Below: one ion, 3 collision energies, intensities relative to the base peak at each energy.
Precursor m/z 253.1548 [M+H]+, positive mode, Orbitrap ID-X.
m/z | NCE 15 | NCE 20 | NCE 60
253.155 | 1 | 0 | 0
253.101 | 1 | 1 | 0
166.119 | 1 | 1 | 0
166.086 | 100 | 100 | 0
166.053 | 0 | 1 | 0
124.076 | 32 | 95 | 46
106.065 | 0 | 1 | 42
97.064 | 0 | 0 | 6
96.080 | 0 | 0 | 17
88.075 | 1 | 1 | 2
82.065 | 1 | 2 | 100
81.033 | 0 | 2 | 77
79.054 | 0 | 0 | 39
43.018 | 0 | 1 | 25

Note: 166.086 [C9H12NO2+] is the top peak at low CE, replaced by 82.065 [C5H8N+] once the energy is high.
Which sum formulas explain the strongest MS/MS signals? 166.086 C9H12NO2+, 124.076 C7H10NO+, 106.065 C7H8N+, 96.080 C6H10N+, 82.065 C5H8N+, 81.033 C5H5O+, 79.054 C6H7+, 43.018 C2H3O+. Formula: C13H20N2O3. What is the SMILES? CC(=O)NCC(c1ccc(C)o1)N1CCOCC1.
